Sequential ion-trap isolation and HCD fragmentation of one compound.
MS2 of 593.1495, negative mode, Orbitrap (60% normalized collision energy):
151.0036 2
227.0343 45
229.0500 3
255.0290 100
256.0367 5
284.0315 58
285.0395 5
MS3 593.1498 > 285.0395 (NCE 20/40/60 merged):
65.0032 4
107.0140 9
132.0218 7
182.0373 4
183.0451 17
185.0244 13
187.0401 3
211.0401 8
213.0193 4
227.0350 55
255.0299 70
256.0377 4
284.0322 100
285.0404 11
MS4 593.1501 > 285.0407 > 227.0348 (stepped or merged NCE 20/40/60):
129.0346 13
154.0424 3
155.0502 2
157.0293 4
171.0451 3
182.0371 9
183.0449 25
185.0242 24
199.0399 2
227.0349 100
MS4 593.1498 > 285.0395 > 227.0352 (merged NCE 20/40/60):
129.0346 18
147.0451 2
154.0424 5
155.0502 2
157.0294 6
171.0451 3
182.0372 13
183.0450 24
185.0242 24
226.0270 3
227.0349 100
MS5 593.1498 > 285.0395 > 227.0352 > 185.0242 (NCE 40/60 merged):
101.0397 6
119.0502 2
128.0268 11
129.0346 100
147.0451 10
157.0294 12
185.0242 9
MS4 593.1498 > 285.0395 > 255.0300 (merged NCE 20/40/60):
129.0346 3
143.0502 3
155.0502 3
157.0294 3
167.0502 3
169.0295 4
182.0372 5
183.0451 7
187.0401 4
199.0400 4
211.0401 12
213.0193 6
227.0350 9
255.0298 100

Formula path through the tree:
C27H29O15- -(C12H20O9)-> C15H9O6- -(C2H2O2)-> C13H7O4- -(C2H2O)-> C11H5O3-
C27H29O15- -(C12H20O9)-> C15H9O6- -(CH2O)-> C14H7O5-
adduct	[M-H]-
formula	C27H30O15
class	Phenylpropanoids and polyketides > Flavonoids > Flavonoid glycosides
np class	Shikimates and Phenylpropanoids; Flavonoids; Flavonols
smiles	c1(OC2OC(CO)C(O)C(O)C2OC2OC(C)C(O)C(O)C2O)c(-c2ccc(O)cc2)oc2cc(O)cc(O)c2c1=O
name	kaempferol 3-neohesperidoside
reported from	Ginkgo biloba, Clitoria ternatea, among others
